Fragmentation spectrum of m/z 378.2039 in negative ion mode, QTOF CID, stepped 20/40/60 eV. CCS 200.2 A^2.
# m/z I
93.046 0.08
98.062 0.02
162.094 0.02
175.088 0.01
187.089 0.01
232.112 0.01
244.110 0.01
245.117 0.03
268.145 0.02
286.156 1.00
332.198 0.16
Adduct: [M+HCOO]-
Neutral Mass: 333.2052
Candidate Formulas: C18H27N3O3 (+1.4 ppm), C16H24FN7 (-6.1 ppm), C18H27F4N (-6.8 ppm); 17 CHNOPSFCl formulas within 10 ppm
Formula: C18H27N3O3
Fragments: 332.198 C18H26N3O3-; 286.156 C16H20N3O2-; 93.046 C5H5N2-
Smiles: CCOC1CC(O)(CNC(=O)C2CN(c3ccccn3)CC2C)C1
